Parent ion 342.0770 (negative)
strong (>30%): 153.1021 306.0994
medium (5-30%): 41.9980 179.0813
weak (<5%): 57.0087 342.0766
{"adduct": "[M+Cl]-", "formula": "C15H18ClN3O2", "fragments": "306.0994 C15H17ClN3O2-, 179.0813 C9H11N2O2-, 153.1021 C8H13N2O-, 57.0087 CHN2O-, 41.9980 CNO-", "class": "Benzene and substituted derivatives / N-phenylureas", "smiles": "O=C(NNC(=O)C1C2CCCCC21)Nc1ccc(Cl)cc1", "instrument": "Orbitrap ID-X", "collision_energy": "stepped or merged NCE 15/20/60"}
